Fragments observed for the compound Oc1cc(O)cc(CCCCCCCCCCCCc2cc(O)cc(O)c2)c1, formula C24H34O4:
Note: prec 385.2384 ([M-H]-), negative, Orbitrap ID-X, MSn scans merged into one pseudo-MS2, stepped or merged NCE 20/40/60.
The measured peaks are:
+++, >30%:
385.2358
++, 5-30%:
315.2308	135.0450	122.0371	41.0030	273.1846	273.2210	81.0342	299.2363
+, <5%:
343.2255	325.2153
